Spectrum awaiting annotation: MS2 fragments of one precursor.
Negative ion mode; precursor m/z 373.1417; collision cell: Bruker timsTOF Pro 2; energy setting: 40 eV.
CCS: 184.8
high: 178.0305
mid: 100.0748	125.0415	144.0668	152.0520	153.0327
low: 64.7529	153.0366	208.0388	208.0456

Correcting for [M+HCOO]-, the parent compound comes out at 373.1417 - 44.9982 = 328.1435 Da.
Mass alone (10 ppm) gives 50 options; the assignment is C15H21FN2O5, error +0.1 ppm, RDBE 6.
Assign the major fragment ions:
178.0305 C9H5FNO2-, loss of C7H17NO5
152.0520 C8H7FNO-, loss of C8H15NO6
144.0668 C6H10NO3-, loss of C10H12FNO4
125.0415 C7H6FO-, loss of C9H16N2O6
100.0748 C5H10NO-, loss of C11H12FNO6
Conclusion: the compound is COCCC(CO)NC(=O)NCc1cc(F)cc2c1OCOC2, formula C15H21FN2O5.
